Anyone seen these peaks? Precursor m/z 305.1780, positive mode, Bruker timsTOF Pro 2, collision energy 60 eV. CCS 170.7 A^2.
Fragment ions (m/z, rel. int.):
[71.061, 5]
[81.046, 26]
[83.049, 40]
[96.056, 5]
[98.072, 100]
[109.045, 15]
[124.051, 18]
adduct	[M+H]+
precursor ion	C16H22FN4O+
formula	C16H21FN4O
smiles	CC(C)C(Cc1ccc(F)cc1)NC(=O)Nc1ccnn1C
